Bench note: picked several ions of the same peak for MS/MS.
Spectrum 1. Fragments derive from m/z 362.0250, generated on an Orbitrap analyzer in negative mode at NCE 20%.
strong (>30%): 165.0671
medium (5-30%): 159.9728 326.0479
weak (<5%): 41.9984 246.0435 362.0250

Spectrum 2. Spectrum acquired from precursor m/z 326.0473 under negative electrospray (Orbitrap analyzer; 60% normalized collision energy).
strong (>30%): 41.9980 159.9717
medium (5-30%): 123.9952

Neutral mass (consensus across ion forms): 327.0556 from 362.0250 as [M+Cl]-; 327.0546 from 326.0473 as [M-H]-
{"formula": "C14H15Cl2N3O2", "fragments": "from the [M+Cl]- precursor, 326.0479 C14H14Cl2N3O2-; 165.0671 C8H9N2O2-; 159.9728 C6H4Cl2N-", "smiles": "Cn1cccc1C(O)CNC(=O)Nc1ccc(Cl)c(Cl)c1"}
